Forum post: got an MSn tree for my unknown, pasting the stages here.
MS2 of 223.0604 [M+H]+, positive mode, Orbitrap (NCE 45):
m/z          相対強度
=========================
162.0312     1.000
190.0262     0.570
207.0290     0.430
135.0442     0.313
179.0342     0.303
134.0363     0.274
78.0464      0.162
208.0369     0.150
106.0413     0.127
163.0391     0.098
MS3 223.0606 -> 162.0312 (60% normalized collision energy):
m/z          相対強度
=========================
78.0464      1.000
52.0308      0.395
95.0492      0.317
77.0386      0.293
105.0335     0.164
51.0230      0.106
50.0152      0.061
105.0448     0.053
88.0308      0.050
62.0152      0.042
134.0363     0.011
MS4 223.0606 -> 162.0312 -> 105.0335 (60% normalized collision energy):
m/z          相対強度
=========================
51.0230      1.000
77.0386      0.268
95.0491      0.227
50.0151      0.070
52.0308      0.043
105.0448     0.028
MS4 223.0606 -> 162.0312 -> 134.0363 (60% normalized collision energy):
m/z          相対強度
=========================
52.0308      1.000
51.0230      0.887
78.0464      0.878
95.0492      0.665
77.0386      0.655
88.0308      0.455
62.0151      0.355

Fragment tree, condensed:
C11H11O5+ -(C2H5O2)-> C9H6O3+ -(CO)-> C8H6O2+
1. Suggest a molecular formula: C11H10O5
2. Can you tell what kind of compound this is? Phenylpropanoids and polyketides > Coumarins and derivatives > Hydroxycoumarins
3. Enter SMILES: O=c1ccc2cc(OC)c(O)c(OC)c2o1
4. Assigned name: Isofraxidin
5. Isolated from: Eleutherococcus senticosus, Artemisia minor, Artemisia annua, Toona ciliata and others
